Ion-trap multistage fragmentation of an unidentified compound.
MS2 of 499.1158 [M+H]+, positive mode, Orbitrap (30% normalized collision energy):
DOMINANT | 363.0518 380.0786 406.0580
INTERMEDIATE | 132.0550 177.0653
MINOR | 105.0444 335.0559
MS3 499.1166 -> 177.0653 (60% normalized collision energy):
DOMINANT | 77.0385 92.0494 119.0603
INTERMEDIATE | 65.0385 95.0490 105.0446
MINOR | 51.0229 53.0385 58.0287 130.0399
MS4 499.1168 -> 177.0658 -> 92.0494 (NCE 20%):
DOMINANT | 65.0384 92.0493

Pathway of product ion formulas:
C23H18F3N6O2S+ -(C14H9F3N4S)-> C9H9N2O2+ -(C3H3NO2)-> C6H6N+
Question: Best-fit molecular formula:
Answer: C23H17F3N6O2S
Question: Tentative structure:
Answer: O=C(CSc1nnc(-c2ccncc2)n1-c1cccc(C(F)(F)F)c1)NC(=O)Nc1ccccc1
